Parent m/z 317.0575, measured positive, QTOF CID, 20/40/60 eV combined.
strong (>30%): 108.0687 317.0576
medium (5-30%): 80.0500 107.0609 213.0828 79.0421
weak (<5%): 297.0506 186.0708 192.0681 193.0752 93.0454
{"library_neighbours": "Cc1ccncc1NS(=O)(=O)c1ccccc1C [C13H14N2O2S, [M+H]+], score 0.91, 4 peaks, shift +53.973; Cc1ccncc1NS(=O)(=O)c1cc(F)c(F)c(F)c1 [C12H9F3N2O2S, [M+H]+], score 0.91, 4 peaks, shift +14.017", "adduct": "[M+H]+", "candidate_formulas": "C16H13O5P (+0.5 ppm), C16H13FN2S2 (-0.6 ppm), C13H11F3N2O2S (+2.8 ppm), C8H7ClF2N10 (-3.0 ppm), C7H13F5N2O4S (-4.4 ppm); 82 CHNOPSFCl formulas within 10 ppm", "formula": "C13H11F3N2O2S", "smiles": "Cc1ccncc1NS(=O)(=O)c1ccccc1C(F)(F)F"}
